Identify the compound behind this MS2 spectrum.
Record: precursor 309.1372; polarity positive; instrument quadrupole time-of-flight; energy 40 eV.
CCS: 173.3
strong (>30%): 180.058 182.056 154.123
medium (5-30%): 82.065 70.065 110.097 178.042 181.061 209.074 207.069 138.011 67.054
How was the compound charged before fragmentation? [M+H]+. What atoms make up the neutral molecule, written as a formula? C16H21ClN2O2. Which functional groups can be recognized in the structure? lactam; secondary amine; benzene ring; aryl chloride. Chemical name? 1-(2-chlorophenyl)-3-[(oxan-4-yl)amino]piperidin-2-one. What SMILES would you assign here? O=C1C(NC2CCOCC2)CCCN1c1ccccc1Cl.
